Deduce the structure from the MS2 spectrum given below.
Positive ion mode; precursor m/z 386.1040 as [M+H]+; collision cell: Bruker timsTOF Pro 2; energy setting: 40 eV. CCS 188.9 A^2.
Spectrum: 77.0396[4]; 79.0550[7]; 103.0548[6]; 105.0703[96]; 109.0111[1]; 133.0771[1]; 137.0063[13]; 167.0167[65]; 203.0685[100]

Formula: C18H18F3NO3S
Smiles: c1cc(CNC(=O)c2cc3c(s2)CCOC3)c(OCC(F)(F)F)cc1C
